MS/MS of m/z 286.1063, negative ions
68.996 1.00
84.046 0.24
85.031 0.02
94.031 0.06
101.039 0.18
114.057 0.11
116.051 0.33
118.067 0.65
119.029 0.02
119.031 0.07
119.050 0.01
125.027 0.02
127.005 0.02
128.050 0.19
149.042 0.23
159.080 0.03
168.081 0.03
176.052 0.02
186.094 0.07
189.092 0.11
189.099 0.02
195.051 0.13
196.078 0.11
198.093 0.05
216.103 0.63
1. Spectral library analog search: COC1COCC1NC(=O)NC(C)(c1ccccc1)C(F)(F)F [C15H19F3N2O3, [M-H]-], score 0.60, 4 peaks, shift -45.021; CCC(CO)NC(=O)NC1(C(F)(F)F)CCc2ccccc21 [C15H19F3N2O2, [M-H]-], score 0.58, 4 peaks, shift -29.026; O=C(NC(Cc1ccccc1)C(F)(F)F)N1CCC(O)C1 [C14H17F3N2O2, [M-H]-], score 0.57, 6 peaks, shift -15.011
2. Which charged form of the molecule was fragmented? [M-H]-
3. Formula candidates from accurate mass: C14H16F3NO2 (+0.9 ppm), C10H18N5O3P (-4.0 ppm), C11H18ClN5O2 (-4.6 ppm), C11H17N3O6 (+6.4 ppm), C13H22NO2PS (+9.4 ppm); 31 CHNOPSFCl formulas within 10 ppm
4. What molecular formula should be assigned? C14H16F3NO2
5. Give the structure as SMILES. O=C(NC(Cc1ccccc1)C(F)(F)F)C1CCOC1
6. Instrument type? Bruker timsTOF Pro 2
7. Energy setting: 40 eV
8. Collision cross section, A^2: 161.0
